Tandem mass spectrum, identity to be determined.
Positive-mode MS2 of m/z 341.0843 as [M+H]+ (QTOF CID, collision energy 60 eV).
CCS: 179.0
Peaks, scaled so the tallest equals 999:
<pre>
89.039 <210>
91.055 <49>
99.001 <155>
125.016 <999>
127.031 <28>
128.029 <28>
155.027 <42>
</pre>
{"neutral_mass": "340.0761", "diagnostic_ions": "125.016 = chlorobenzyl, 91.055 = benzyl/tropylium", "formula": "C14H17ClN4O2S", "smiles": "n1[nH]c(SCC(=O)N(C)Cc2cc(Cl)ccc2OC)nc1C", "name": "N-[(5-chloro-2-methoxyphenyl)methyl]-N-methyl-2-[(3-methyl-1H-1,2,4-triazol-5-yl)sulfanyl]acetamide"}
